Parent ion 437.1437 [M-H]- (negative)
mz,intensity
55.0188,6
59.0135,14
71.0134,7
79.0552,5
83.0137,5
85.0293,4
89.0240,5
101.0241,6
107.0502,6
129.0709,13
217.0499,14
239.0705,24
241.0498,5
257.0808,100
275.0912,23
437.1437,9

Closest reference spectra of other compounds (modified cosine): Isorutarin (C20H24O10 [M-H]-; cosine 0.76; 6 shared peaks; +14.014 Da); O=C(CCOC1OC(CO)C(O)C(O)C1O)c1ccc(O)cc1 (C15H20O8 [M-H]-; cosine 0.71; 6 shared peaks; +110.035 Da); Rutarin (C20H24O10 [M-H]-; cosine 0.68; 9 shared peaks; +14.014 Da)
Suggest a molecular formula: C21H26O10
Neutral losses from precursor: C6H10O5 (an anhydrohexose) to 275.0912, C6H12O6 (a hexose) to 257.0808
What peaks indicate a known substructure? 59.0135 = acetate or sugar cross-ring ion
SMILES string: Cc1cc(=O)c2c(O)c3c(cc2o1)OC(C(C)(C)OC1OC(CO)C(O)C(O)C1O)C3
Known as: Monnieriside g
From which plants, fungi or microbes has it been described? Cnidium monnieri
Instrument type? Orbitrap ID-X, MSn scans merged into one pseudo-MS2
Energy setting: NCE 20/30/40/60 merged
